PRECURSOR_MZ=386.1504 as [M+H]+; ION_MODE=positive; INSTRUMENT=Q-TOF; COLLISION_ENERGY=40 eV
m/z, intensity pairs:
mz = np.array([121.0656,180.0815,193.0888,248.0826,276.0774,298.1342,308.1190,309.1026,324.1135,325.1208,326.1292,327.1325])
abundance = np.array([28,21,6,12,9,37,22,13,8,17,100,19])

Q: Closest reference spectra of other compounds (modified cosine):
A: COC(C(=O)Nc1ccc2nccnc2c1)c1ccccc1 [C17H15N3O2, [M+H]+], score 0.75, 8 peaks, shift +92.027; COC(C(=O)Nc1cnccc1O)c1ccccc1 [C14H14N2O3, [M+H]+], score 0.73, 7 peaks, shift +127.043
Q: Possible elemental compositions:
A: C23H19N3O3 (+1.3 ppm), C15H20F5N3O3 (+1.7 ppm), C13H17F2N9O3 (+2.3 ppm), C20H29Cl2NS (+8.7 ppm), C15H26F2NO6P (-9.0 ppm); 108 CHNOPSFCl formulas within 10 ppm
Q: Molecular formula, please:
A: C23H19N3O3
Q: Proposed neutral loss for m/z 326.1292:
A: C2H4O2
Q: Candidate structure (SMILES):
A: COC(C(=O)Nc1ccccc1-c1nc2ccccc2[nH]c1=O)c1ccccc1
